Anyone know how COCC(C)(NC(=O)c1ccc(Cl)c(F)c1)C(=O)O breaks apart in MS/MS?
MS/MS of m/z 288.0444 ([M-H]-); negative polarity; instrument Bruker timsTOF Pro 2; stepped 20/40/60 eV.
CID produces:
M/Z & Int. \\
108.985 & 13 \\
128.992 & 32 \\
171.002 & 15 \\
197.005 & 11 \\
212.029 & 100 \\
244.055 & 7 \\
288.045 & 15 \\
